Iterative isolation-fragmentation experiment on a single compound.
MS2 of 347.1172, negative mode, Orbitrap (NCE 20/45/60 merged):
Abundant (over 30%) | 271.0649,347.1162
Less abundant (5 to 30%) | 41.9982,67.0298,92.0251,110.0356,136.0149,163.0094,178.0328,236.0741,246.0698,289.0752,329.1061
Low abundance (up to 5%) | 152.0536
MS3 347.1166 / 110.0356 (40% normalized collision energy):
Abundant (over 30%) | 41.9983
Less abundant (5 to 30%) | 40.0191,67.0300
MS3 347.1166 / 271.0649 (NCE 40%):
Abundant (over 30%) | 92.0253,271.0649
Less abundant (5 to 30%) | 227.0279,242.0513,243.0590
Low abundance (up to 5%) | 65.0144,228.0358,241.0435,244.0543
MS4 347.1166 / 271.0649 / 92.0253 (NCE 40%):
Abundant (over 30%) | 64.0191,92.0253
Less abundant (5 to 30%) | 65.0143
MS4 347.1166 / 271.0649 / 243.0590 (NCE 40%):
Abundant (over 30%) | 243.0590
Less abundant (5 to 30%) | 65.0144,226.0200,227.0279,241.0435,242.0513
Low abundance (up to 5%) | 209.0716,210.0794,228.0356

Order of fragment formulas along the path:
C16H19N4O3S-, minus C12H15NO2S gives C4H4N3O-
C16H19N4O3S-, minus C3H8O2 gives C13H11N4OS-, minus C9H9NOS gives C4H2N3-
C16H19N4O3S-, minus C3H8O2 gives C13H11N4OS-, minus N2 gives C13H11N2OS-
adduct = [M-H]-
formula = C16H20N4O3S
smiles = c1(C(=O)Nc2sc3c(c2C(N)=O)CC(C)(C)OC3(C)C)ccn[nH]1
